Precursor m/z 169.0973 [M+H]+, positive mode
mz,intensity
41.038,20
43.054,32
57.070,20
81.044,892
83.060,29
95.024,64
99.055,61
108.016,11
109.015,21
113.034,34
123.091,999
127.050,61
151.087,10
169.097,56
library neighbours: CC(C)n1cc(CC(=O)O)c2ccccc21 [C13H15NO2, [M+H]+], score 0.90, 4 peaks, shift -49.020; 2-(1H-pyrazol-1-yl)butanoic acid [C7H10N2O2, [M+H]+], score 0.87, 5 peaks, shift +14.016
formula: C8H12N2O2
smiles: CC(C)n1ccc(CC(=O)O)n1
instrument: Orbitrap ID-X
collision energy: NCE 30
